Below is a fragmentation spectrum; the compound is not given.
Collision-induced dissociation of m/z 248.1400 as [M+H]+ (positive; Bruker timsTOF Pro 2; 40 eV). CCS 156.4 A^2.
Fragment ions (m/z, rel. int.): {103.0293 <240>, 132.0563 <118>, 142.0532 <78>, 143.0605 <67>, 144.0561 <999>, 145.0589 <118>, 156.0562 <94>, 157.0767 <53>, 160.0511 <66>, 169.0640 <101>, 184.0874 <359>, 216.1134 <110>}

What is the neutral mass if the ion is [M+H]+? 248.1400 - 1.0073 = 247.1327 Da.
10 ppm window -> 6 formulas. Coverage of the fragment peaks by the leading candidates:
C13H17N3O2 +2.6 ppm, 72%
C8H18ClN7 +6.1 ppm, 3%
C8H17F4N3O +7.9 ppm, 28%
Highest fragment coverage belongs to C13H17N3O2, which deviates by +2.6 ppm and has RDBE 7.
Fragment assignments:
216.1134 C12H14N3O+, loss of methanol (CH4O)
184.0874 C11H10N3+, loss of C2H8O2
144.0561 C8H6N3+, loss of C5H12O2
132.0563 C7H6N3+, loss of C6H12O2
103.0293 C6H3N2+, loss of C7H15NO2
Taken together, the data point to c1cc(N2CC(OC)CC2COC)ncc1C#N (C13H17N3O2).
